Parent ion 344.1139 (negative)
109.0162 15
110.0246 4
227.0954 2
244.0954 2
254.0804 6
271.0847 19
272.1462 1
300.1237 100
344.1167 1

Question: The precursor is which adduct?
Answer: [M-H]-
Question: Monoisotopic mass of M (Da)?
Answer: 345.1212
Question: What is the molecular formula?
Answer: C18H19NO6
Question: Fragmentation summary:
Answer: 300.1237 C17H18NO4-, 271.0847 C15H13NO4-, 254.0804 C15H12NO3-
Question: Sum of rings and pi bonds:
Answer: 10
Question: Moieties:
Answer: carboxylic acid; amide; benzene ring; furan
Question: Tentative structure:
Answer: o1c(C(=O)O)ccc1C(=O)NCc1cc2c(cc1OCC)CC(C)O2
Question: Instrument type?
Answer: Bruker timsTOF Pro 2
Question: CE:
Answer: 20 eV
Question: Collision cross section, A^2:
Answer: 196.7
